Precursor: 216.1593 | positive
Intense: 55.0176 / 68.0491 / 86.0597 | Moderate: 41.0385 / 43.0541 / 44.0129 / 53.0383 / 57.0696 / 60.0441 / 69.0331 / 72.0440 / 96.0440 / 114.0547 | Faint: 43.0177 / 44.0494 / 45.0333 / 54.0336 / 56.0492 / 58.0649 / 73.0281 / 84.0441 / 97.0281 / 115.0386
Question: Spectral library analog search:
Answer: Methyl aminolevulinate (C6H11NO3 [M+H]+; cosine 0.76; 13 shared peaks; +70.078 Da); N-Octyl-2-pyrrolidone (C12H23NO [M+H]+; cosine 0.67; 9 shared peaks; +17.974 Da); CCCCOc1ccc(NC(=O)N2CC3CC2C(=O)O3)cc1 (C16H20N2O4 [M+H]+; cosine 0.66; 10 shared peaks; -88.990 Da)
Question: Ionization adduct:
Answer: [M+H]+
Question: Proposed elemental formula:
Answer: C11H21NO3
Question: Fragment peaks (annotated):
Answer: 86.0597 C4H8NO+; 68.0491 C4H6N+; 55.0176 C3H3O+; 43.0541 C3H7+; 41.0385 C3H5+
Question: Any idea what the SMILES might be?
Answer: CCCCCCOC(=O)CCC(=O)CN
Question: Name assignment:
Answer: Hexaminolevulinate
Question: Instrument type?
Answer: Orbitrap ID-X
Question: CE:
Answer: 60% (normalized)
